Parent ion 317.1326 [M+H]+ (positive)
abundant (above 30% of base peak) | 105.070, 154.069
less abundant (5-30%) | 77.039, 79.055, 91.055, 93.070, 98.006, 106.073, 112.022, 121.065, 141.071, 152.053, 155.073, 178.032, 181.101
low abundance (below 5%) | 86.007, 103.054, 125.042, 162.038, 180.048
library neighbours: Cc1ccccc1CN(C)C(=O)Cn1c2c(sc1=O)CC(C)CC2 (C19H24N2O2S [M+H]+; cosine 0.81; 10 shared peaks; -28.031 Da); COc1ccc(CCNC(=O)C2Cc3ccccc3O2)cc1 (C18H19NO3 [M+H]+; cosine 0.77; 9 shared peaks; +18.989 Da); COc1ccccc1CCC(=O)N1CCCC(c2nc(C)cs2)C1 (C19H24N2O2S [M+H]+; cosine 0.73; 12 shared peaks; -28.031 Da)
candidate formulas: C17H20N2O2S (+2.5 ppm), C14H24ClF3S (+4.4 ppm), C9H25ClN6S2 (-5.5 ppm), C9H19ClF2N6O2 (+8.6 ppm), C17H17FN2O3 (+9.5 ppm); 53 CHNOPSFCl formulas within 10 ppm
formula: C17H20N2O2S
smiles: O=C(NCc1cccc(CO)c1)c1scnc1C1CCCC1
name: 4-cyclopentyl-N-{[3-(hydroxymethyl)phenyl]methyl}-1,3-thiazole-5-carboxamide
instrument: Bruker timsTOF Pro 2
collision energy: 40 eV
ccs: 177.5
